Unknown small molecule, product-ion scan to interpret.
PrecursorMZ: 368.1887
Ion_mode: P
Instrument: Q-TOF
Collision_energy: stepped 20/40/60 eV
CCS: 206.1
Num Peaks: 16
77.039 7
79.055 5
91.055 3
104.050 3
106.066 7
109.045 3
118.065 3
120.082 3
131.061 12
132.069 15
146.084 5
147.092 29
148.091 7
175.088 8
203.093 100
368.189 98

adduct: [M+H]+
formula: C20H22FN5O
groups: amide, benzene ring, pyrazole, aryl fluoride
smiles: C(=O)(NC1CC(c2ccccc2F)C1)c1cc(-c2c(C)nn(C)c2C)n[nH]1
